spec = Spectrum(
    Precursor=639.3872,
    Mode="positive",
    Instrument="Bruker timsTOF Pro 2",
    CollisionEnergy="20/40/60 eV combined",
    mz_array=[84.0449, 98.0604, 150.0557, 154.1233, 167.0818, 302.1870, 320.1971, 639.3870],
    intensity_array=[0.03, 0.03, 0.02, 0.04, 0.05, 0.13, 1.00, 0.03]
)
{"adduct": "[2M+H]+", "formula": "C17H25N3O3", "smiles": "CC(C)(C)C1NC(=O)CCC1NC(=O)c1noc2c1CCCC2"}
